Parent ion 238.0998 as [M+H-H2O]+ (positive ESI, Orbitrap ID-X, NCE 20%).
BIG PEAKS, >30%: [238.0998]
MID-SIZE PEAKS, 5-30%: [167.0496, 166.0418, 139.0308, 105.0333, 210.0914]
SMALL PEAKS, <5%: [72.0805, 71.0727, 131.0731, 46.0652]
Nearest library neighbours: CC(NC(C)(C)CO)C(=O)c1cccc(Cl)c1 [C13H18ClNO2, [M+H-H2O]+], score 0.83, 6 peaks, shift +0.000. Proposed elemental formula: C13H18ClNO2. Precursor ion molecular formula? C13H17ClNO+. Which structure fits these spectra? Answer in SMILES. CC1NC(C)(C)COC1(O)c1cccc(Cl)c1. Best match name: Radafaxine.
